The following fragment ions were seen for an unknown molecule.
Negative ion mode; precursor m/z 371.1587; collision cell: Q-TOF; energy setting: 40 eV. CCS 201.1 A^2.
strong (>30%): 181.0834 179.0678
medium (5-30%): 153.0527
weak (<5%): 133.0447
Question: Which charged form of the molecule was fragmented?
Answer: [M-H]-
Question: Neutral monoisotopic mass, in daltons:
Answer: 372.1649
Question: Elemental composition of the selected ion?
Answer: C21H21F2N2O2-
Question: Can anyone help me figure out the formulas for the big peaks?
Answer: 181.0834 C11H11F2-, 179.0678 C11H9F2-, 153.0527 C9H7F2-
Question: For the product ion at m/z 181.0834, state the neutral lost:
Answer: C10H10N2O2
Question: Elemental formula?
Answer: C21H22F2N2O2
Question: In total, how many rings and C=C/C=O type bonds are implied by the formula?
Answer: 11
Question: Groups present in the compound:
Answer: amide; benzene ring; aryl fluoride
Question: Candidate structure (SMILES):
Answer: CC(=O)Nc1ccc(CNC(=O)C2(c3cc(F)cc(F)c3)CCCC2)cc1
